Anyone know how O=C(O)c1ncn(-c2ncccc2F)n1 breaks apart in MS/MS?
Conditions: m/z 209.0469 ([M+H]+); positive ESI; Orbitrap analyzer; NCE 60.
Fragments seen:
114.035 <100>  82.029 <45>  96.024 <29> [C5H3FN+]  111.035 <28>  76.018 <19> [C5H2N+]  163.041 <8> [C7H4FN4+]  209.047 <7> [C8H6FN4O2+]  84.024 <6>  86.040 <3>  123.035 <3>  108.024 <3>
